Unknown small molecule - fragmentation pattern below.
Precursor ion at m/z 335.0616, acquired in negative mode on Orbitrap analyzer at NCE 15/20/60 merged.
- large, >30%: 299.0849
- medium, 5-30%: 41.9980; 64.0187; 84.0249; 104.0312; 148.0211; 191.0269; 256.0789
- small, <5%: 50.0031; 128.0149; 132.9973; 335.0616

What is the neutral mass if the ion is [M+Cl]-? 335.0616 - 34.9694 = 300.0922 Da.
At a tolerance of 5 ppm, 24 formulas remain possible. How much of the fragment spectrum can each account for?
C13H14F2N2O4 +0.1 ppm, 100%
C11H16F4N2OS +0.8 ppm, 96%
C7H15F2N6O3P +3.6 ppm, 100%
Equal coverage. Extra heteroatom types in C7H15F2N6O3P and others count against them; C13H14F2N2O4 stands (+0.1 ppm, RDBE 7).
Fragment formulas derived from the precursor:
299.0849 C13H13F2N2O4-, loss of hydrogen chloride (ClH)
148.0211 C5H4F2NO2-, loss of C8H10ClNO2
104.0312 C4H4F2N-, loss of C9H10ClNO4
84.0249 C4H3FN-, loss of C9H11ClFNO4
41.9980 CNO-, loss of C12H14ClF2NO3; cyanate
These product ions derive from c1ccccc1COC(=O)N1CC(O)(C(F)(F)C(N)=O)C1, molecular formula C13H14F2N2O4.
